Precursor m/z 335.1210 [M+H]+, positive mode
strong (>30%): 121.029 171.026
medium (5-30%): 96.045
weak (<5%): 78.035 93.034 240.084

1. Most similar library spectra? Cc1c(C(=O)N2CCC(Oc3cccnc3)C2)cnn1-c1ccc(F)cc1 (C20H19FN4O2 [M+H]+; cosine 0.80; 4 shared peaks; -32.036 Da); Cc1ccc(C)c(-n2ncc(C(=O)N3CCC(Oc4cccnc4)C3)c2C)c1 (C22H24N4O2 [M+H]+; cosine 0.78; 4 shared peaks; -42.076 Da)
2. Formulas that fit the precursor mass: C17H16F2N2O3 (+2.5 ppm), C15H21F2O4P (-2.5 ppm), C15H13F3N6 (-5.0 ppm); 76 CHNOPSFCl formulas within 10 ppm
3. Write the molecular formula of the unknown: C17H16F2N2O3
4. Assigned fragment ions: 240.084 C12H12F2NO2+; 171.026 C8H5F2O2+
5. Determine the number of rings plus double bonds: 10
6. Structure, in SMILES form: O=C(c1ccc(OC(F)F)cc1)N1CCC(Oc2ccccn2)C1
7. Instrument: Bruker timsTOF Pro 2
8. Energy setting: 40 eV
9. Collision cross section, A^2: 175.6
